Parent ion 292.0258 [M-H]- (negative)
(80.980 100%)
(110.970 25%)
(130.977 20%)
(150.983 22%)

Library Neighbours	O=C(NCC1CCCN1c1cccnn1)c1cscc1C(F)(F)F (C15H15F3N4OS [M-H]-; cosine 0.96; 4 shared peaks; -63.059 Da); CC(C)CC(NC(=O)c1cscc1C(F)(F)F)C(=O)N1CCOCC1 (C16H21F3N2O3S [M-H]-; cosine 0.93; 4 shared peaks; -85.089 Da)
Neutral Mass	293.0333
Formula	C11H10F3NO3S
Fragments	150.983 C5H2F3S-, 130.977 C5HF2S-, 110.970 C5FS-, 80.980 C4HS-
Name	1-({[4-(trifluoromethyl)thiophen-3-yl]formamido}methyl)cyclopropane-1-carboxylic acid
Smiles	O=C(NCC1(C(=O)O)CC1)c1cscc1C(F)(F)F
Instrument	Bruker timsTOF Pro 2
Collision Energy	60 eV
Ccs	171.0
